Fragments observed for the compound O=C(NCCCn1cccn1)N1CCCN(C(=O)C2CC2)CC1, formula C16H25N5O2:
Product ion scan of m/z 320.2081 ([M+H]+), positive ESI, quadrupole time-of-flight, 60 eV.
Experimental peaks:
69.0339 14 C4H5O+
81.0451 58 C4H5N2+
84.0812 9 C5H10N+
101.1081 40 C5H13N2+
109.0768 100 C6H9N2+
126.0921 7 C7H12NO+
127.0874 15 C6H11N2O+
152.0825 7 C7H10N3O+
